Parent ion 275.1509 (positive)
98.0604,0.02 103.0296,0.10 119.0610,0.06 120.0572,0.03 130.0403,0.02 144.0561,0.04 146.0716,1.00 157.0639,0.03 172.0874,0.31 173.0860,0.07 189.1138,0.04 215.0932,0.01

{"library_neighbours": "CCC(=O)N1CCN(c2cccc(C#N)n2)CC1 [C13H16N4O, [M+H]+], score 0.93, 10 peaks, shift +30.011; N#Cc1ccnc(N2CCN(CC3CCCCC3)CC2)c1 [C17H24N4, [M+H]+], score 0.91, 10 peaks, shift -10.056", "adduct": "[M+H]+", "candidate_formulas": "C9H21F3N4S (-1.0 ppm), C14H18N4O2 (+2.4 ppm), C14H26OS2 (+4.1 ppm), C11H22ClF3N2 (+4.6 ppm), C8H20F2N4O4 (-6.0 ppm); 13 CHNOPSFCl formulas within 10 ppm", "formula": "C14H18N4O2", "fragments": "189.1138 C10H13N4+, 172.0874 C10H10N3+, 146.0716 C8H8N3+, 144.0561 C8H6N3+, 120.0572 C6H6N3+, 119.0610 C7H7N2+, 103.0296 C6H3N2+", "rdbe": "8", "smiles": "COCCC(=O)N1CCN(c2cc(C#N)ccn2)CC1", "name": "2-[4-(3-methoxypropanoyl)piperazin-1-yl]pyridine-4-carbonitrile", "instrument": "Bruker timsTOF Pro 2", "collision_energy": "40 eV", "ccs": "169.7"}
